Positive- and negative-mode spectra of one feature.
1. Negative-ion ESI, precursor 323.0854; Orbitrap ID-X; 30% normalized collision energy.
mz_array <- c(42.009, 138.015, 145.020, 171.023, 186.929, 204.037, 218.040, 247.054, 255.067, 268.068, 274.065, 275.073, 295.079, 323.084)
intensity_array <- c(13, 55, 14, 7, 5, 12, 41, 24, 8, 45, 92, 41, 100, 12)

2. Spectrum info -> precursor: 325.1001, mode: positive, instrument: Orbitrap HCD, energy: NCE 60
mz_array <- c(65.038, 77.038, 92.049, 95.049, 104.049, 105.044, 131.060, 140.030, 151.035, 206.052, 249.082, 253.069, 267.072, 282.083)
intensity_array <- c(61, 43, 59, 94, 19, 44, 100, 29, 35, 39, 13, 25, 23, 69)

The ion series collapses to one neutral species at 324.0927 from 323.0854 as [M-H]-, 324.0928 from 325.1001 as [M+H]+.
FORMULA	C16H10F2N6
FRAGMENTS	from the [M-H]- precursor, 247.054 C10H5F2N6-
SMILES	Fc1cc(F)cc(-c2[nH]ncc2-c2nnnn2-c2ccccc2)c1
